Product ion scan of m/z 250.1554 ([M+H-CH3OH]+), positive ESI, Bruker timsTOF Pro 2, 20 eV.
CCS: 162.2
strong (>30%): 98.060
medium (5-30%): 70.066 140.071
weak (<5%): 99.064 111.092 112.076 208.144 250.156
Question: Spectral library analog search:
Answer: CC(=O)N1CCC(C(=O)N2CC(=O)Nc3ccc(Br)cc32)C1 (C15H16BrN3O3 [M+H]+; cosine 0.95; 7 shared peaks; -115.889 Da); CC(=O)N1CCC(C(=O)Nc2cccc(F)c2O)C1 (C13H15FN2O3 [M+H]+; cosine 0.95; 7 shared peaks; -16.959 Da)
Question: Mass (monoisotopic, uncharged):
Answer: 281.1739
Question: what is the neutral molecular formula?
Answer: C14H23N3O3
Question: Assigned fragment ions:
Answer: 140.071 C7H10NO2+; 98.060 C5H8NO+; 70.066 C4H8N+
Question: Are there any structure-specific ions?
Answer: 70.066 = pyrrolinium (proline/pyrrolidine immonium)
Question: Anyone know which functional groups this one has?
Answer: amide, methoxy, pyrrolidine
Question: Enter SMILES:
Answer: CCC(CC)(OC)c1noc(C2CCN(C(C)=O)C2)n1
